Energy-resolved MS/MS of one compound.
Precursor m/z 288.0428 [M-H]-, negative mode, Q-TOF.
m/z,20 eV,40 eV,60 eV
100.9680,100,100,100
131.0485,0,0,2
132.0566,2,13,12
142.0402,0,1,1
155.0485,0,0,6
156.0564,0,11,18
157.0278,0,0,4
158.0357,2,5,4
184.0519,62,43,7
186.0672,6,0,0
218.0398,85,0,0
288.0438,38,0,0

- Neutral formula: C11H10F3N3OS
- Structure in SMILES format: CC(SC(F)(F)F)C(=O)Nc1cccc2cn[nH]c12
